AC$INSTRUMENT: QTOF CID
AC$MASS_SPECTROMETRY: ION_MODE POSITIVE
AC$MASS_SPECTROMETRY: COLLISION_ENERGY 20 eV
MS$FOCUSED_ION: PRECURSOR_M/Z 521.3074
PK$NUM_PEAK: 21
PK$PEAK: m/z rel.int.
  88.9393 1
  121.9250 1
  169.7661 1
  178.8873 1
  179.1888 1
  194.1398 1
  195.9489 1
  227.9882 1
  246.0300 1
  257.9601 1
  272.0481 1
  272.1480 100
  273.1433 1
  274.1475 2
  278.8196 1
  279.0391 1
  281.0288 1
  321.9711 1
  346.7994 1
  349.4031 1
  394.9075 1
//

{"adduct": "[2M+Na]+", "formula": "C12H19N5O", "smiles": "CC1(C)CC1NC(=O)NCc1nc(C2CC2)n[nH]1"}
